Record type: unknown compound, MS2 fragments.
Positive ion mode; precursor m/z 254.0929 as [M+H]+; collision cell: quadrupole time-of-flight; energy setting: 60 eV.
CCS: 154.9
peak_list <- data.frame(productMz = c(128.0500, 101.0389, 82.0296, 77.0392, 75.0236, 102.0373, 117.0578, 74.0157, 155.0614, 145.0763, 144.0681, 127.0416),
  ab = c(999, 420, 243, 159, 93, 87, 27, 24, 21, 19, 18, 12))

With [M+H]+ as the ion type, we get M = 254.0929 - 1.0073 = 253.0856.
Got 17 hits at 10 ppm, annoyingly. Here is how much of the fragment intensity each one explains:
C14H11N3O2 +2.0 ppm, 96%
C11H12FN3O3 -2.6 ppm, 95%
C12H16NO3P -4.6 ppm, 93%
C7H8FN9O +8.1 ppm, 96%
Parsimony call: C14H11N3O2 (+2.0 ppm, RDBE 11) beats C7H8FN9O, which covers the fragments equally but needs more heteroatom kinds.
Breaking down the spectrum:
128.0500 C9H6N+, loss of C5H6N2O2
82.0296 C4H4NO+, loss of C10H8N2O
77.0392 C6H5+, loss of C8H7N3O2; phenyl
Possible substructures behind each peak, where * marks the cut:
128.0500 *c1ccc2ccccc2n1
82.0296 *c1cc(C)no1
Note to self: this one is Cc1cc(C(=O)Nc2ccc3ccccc3n2)on1, C14H11N3O2.
